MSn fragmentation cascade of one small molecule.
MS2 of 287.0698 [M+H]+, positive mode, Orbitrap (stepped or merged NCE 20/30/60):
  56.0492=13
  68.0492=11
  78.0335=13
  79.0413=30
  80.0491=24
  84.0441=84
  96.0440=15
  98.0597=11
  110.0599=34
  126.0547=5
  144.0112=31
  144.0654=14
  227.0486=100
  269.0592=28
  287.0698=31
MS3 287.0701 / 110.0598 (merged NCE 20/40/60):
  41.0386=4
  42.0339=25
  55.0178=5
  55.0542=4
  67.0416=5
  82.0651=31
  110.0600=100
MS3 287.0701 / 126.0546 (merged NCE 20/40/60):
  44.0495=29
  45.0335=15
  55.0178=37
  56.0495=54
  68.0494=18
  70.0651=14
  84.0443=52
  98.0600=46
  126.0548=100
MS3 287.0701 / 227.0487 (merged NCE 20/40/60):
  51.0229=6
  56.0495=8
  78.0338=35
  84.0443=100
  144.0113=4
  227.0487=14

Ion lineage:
C11H15N2O5S+, minus C5H7NO4S gives C6H8NO+
C11H15N2O5S+, minus C5H7NO3S gives C6H8NO2+
C11H15N2O5S+, minus C2H4O2 gives C9H11N2O3S+
formula	C11H14N2O5S
smiles	O=C(O)CC1CN(S(=O)(=O)c2cccnc2)CCO1
